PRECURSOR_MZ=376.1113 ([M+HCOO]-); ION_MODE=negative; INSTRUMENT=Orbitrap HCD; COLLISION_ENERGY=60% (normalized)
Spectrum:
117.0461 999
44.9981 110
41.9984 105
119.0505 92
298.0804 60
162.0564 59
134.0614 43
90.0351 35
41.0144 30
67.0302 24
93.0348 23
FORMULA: C17H15F2N3O2
SMILES: CC(NC(=O)c1ccc2cncn2c1)c1cccc(OC(F)F)c1
